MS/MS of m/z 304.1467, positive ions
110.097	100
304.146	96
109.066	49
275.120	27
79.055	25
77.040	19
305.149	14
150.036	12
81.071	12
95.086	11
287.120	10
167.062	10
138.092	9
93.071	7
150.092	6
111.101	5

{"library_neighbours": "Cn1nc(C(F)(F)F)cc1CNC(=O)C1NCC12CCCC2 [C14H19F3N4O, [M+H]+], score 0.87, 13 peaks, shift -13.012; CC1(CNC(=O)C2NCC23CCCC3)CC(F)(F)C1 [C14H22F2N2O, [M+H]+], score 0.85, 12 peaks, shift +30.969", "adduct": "[M+H]+", "formula": "C16H18FN3O2", "precursor_ion": "C16H19FN3O2+", "rdbe": "9", "groups": "amide; secondary amine; benzene ring; aryl fluoride", "name": "N-[(5-fluoro-1,2-benzoxazol-3-yl)methyl]-2-azaspiro[3.4]octane-1-carboxamide", "smiles": "O=C(NCc1noc2ccc(F)cc12)C1NCC12CCCC2", "instrument": "Bruker timsTOF Pro 2", "collision_energy": "20/40/60 eV combined"}
